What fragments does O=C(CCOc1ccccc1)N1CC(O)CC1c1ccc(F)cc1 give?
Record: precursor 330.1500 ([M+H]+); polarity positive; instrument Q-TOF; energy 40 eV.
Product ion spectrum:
| m/z | rel. int. |
|---|---|
| 77.0388 | 17 |
| 79.0542 | 10 |
| 86.0603 | 4 |
| 107.0493 | 71 |
| 109.0452 | 7 |
| 114.0551 | 4 |
| 127.0549 | 19 |
| 146.0530 | 13 |
| 147.0608 | 100 |
| 149.0601 | 40 |
| 162.0721 | 7 |
| 164.0874 | 47 |
